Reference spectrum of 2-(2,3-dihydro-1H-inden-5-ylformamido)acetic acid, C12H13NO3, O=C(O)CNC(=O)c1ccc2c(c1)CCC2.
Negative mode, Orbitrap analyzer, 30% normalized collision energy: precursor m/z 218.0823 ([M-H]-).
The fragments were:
Ion m/z | relative abundance | annotation
---: | ---: | ---:
56.0137 | 3 | C2H2NO-
115.0548 | 11 | C9H7-
172.0762 | 18 | C11H10NO-
174.0916 | 100 | C11H12NO-
218.0815 | 36 | C12H12NO3-
